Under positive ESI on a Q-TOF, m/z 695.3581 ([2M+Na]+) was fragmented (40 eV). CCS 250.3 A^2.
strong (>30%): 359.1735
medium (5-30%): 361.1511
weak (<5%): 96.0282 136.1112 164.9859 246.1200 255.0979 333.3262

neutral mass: 336.1838
formula: C21H24N2O2
smiles: O=C(NC1CCOC(c2ccccc2)C1)NC1CC1c1ccccc1
